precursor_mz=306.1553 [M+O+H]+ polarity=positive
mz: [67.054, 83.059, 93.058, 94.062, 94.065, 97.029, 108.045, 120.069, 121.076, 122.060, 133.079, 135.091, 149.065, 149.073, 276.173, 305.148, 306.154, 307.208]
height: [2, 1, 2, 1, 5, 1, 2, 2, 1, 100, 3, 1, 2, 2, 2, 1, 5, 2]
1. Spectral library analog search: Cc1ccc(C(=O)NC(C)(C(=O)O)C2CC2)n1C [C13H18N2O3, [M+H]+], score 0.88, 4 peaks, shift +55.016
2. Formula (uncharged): C14H19N5O2
3. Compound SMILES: COc1ccc(CN2CCOC(c3nncn3C)C2)cn1
4. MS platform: Bruker timsTOF Pro 2
5. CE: stepped 20/40/60 eV
6. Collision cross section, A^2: 176.6
